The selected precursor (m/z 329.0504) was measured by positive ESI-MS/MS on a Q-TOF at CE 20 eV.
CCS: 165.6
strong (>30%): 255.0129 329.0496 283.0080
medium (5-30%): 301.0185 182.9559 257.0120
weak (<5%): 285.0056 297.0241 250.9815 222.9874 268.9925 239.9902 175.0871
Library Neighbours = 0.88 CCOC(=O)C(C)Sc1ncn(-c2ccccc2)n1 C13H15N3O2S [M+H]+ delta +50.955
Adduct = [M+H]+
Formula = C13H17BrN2O3
Fragments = 301.0185 C11H14BrN2O3+; 297.0241 C12H14BrN2O2+; 283.0080 C11H12BrN2O2+; 255.0129 C10H12BrN2O+; 182.9559 C6H4BrN2+
Smiles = CCOC(=O)c1nc(N2CC(C)(OC)C2)ccc1Br
